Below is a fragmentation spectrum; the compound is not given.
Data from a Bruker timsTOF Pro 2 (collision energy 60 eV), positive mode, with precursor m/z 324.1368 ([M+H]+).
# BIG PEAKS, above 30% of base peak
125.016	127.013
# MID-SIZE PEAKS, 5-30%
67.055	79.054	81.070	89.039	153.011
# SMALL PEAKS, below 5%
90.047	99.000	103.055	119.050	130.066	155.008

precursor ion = C17H23ClNO3+
diagnostic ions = 125.016 = chlorobenzyl
formula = C17H22ClNO3
groups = amide, benzene ring, aryl chloride
smiles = CC1CC(CCNC(=O)C2COc3ccc(Cl)cc32)CCO1
